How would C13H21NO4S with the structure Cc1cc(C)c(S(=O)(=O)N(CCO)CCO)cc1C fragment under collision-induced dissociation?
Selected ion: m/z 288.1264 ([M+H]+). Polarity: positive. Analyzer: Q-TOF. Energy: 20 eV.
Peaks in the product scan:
{"mzs": [88.0758, 119.0859, 288.1265, 270.1161, 70.0653, 183.0483, 150.0227, 121.1012, 168.0329], "intensities": [100, 22, 20, 13, 10, 8, 4, 3, 2]}
CCS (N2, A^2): 160.0
